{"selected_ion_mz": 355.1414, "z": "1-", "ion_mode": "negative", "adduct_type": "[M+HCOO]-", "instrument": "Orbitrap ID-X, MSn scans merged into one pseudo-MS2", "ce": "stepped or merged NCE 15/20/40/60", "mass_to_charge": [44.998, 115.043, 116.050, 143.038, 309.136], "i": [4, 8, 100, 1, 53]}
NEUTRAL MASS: 310.1430
PRECURSOR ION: C18H19N4O4-
FRAGMENTS: 309.136 C17H17N4O2-, 116.050 C8H6N-, 115.043 C8H5N-
NEUTRAL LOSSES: CH2O2 (formic acid from the adduct) to 309.136
FORMULA: C17H18N4O2
RDBE: 11
GROUPS: amide, benzene ring, indole, pyrazole
SMILES: O=C(Nc1cnn(CC2CCCO2)c1)c1ccc2[nH]ccc2c1
